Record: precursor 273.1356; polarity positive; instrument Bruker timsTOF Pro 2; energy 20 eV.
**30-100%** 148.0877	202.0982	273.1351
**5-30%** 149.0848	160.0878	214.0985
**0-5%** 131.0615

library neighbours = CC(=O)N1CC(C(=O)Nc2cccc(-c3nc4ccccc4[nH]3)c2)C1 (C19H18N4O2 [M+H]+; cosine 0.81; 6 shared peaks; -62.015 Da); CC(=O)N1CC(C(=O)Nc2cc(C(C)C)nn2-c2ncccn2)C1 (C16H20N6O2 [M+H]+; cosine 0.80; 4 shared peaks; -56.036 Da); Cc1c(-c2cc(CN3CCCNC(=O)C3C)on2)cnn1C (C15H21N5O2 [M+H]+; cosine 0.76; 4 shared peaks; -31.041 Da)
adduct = [M+H]+
formula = C14H16N4O2
fragments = 214.0985 C12H12N3O+; 202.0982 C11H12N3O+; 160.0878 C9H10N3+; 148.0877 C8H10N3+
smiles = CCc1cccnc1-c1noc(C2CN(C(C)=O)C2)n1
